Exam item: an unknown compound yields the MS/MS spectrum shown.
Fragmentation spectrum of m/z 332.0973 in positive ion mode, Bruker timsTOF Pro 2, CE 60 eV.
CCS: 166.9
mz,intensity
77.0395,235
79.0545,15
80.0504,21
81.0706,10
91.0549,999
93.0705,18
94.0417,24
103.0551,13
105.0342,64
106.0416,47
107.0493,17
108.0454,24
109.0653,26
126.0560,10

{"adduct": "[M+H]+", "formula": "C14H18FNO5S", "smiles": "COc1ccc(C)cc1S(=O)(=O)N1CCC(C(F)C(=O)O)C1"}
